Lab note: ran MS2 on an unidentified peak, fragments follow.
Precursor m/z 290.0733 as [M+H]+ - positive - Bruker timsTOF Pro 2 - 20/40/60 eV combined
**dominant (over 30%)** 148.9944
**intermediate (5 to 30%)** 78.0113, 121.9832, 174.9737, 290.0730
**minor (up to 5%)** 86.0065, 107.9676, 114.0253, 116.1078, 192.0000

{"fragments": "192.0000 C5H7ClN3OS+, 174.9737 C5H4ClN2OS+, 148.9944 C4H6ClN2S+, 116.1078 C6H14NO+", "formula": "C11H16ClN3O2S", "groups": "urea; aryl chloride", "smiles": "Cc1nsc(NC(=O)NC2(C)CCOCC2)c1Cl", "name": "3-(4-chloro-3-methyl-1,2-thiazol-5-yl)-1-(4-methyloxan-4-yl)urea"}
